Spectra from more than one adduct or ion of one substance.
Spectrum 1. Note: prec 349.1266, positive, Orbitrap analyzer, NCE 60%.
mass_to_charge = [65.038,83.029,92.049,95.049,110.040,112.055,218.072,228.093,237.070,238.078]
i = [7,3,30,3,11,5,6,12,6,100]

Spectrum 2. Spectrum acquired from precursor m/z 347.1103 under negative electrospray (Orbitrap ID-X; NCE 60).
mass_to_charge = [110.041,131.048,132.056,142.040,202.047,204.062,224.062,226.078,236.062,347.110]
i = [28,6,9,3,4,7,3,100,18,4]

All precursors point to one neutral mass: 348.1193 from 349.1266 as [M+H]+; 348.1176 from 347.1103 as [M-H]-.
{"formula": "C20H14F2N4", "fragments": "from the [M+H]+ precursor, 238.078 C14H9FN3+; 218.072 C14H8N3+; 112.055 C6H7FN+; 110.040 C6H5FN+; 92.049 C6H6N+", "smiles": "Fc1ccc(Nc2nc3ccccc3nc2Nc2ccc(F)cc2)cc1"}
